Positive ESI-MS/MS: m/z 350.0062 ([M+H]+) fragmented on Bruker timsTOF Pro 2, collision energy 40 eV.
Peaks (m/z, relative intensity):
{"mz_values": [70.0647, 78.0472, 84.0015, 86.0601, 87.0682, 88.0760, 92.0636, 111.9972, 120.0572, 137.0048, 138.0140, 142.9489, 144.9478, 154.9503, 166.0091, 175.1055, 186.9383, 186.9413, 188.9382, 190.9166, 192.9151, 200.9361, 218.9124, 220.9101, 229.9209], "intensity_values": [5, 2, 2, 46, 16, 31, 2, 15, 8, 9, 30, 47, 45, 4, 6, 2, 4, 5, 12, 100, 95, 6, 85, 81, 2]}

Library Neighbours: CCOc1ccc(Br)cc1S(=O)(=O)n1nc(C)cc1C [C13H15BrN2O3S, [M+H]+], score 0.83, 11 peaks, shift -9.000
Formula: C12H16BrNO4S
Fragments: 218.9124 C6H4BrO2S+; 190.9166 C5H4BrOS+; 142.9489 C5H4Br+; 138.0140 C7H6OS+; 137.0048 C7H5OS+; 88.0760 C4H10NO+; 87.0682 C4H9NO+; 86.0601 C4H8NO+
Rdbe: 5
Groups: sulfonamide, benzene ring, morpholine, aryl bromide
Smiles: CCOc1ccc(Br)cc1S(=O)(=O)N1CCOCC1
Name: 4-(5-bromo-2-ethoxybenzenesulfonyl)morpholine
